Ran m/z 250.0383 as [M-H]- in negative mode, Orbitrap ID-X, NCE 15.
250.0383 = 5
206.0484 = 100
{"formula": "C11H10ClN3O2", "smiles": "Cc1cc(C)n(-c2ccc(Cl)c(C(=O)O)n2)n1"}
